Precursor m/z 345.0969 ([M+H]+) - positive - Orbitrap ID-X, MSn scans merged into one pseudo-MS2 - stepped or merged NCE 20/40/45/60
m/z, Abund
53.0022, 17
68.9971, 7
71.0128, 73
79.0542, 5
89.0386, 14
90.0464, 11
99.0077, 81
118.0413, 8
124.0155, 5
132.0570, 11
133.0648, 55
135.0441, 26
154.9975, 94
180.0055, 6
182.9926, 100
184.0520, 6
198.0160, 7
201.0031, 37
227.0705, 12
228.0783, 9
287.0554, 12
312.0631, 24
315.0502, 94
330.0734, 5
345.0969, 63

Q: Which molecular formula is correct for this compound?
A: C18H16O7
Q: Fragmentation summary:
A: 330.0734 C17H14O7+; 315.0502 C16H11O7+; 312.0631 C17H12O6+; 287.0554 C15H11O6+; 90.0464 C7H6+; 89.0386 C7H5+; 79.0542 C6H7+
Q: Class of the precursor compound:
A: O-methylated flavonoids
Q: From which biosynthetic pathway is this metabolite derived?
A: Shikimates and Phenylpropanoids; Flavonoids; Flavones
Q: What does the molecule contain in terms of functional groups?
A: phenol; methoxy; benzene ring
Q: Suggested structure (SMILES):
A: COc1ccc(-c2cc(=O)c3c(O)c(OC)c(O)c(OC)c3o2)cc1
Q: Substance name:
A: Nevadensin
Q: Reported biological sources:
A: Mentha x piperita, Limnophila geoffrayi, Ocimum americanum, Helianthus annuus, among others
